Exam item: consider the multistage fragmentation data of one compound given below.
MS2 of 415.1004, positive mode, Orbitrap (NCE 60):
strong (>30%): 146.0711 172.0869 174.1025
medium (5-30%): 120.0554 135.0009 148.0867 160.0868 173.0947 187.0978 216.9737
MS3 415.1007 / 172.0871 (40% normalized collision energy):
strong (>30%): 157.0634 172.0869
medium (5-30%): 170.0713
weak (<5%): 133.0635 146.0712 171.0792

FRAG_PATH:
C18H19N6O2S2+, minus C8H9N3O2S2 gives C10H10N3+
1. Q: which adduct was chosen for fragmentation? [M+H]+
2. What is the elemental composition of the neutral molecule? C18H18N6O2S2
3. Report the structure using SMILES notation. CCn1c(C2CCN(S(=O)(=O)c3cccc4nsnc34)C2)nc2cccnc21
4. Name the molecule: 4-[(3-{3-ETHYL-3H-IMIDAZO[4,5-B]PYRIDIN-2-YL}PYRROLIDIN-1-YL)SULFONYL]-2,1,3-BENZOTHIADIAZOLE
